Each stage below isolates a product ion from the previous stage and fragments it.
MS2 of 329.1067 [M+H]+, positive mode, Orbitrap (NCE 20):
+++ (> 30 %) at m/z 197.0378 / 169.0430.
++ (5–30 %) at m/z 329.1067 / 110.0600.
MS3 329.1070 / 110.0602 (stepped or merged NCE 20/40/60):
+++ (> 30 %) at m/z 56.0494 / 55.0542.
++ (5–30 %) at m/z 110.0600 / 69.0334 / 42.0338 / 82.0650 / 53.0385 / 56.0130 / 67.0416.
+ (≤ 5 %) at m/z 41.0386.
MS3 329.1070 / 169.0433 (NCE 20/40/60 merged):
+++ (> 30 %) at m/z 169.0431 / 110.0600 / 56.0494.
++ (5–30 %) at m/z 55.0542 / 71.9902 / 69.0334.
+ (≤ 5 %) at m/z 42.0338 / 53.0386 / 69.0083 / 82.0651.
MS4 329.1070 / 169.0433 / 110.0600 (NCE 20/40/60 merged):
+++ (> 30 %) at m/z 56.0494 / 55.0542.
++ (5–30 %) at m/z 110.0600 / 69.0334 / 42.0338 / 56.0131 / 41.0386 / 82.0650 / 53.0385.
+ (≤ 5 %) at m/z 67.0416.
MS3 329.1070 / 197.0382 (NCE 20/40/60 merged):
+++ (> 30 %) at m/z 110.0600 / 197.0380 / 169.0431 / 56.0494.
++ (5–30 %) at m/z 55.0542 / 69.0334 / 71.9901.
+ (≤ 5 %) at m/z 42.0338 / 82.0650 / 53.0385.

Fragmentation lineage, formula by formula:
C16H17N4O2S+, minus C9H8N2O gives C7H9N2OS+, minus CHNS gives C6H8NO+
Question: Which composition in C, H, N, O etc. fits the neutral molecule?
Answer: C16H16N4O2S
Question: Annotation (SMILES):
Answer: Cc1ccc(-c2noc(CSc3nc(=O)c(C)c(C)[nH]3)n2)cc1
